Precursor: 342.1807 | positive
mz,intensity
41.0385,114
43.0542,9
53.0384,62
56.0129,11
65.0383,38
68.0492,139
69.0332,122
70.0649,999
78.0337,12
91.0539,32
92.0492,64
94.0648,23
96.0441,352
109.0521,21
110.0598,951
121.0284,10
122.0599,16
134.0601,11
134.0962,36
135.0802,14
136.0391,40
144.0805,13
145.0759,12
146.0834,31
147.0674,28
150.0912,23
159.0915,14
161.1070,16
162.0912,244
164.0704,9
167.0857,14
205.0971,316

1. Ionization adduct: [M+H]+
2. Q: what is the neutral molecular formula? C19H23N3O3
3. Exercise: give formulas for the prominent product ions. 110.0598 C6H8NO+; 96.0441 C5H6NO+; 70.0649 C4H8N+
4. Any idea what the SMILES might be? CCOc1ccccc1NC(=O)N1CCC(Oc2ccc(C)cn2)C1
5. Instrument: Orbitrap ID-X
6. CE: NCE 60
